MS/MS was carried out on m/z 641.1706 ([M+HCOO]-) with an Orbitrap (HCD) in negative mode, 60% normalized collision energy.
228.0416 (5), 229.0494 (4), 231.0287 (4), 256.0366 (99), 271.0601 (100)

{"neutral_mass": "596.1741", "candidate_formulas": "C30H25ClF4N6O (+1.6 ppm), C27H32O15 (-2.9 ppm), C34H29ClF4O3 (-2.9 ppm); 432 CHNOPSFCl formulas within 5 ppm", "formula": "C27H32O15", "smiles": "COc1cc(OC2OC(COC3OC(CO)C(O)C(O)C3O)C(O)C(O)C2O)c2c(c1)cc(O)c1c(=O)cc(C)oc12", "name": "Isorubrofusarin-6-O-|A-gentiobioside", "main_family": "Fabaceae"}
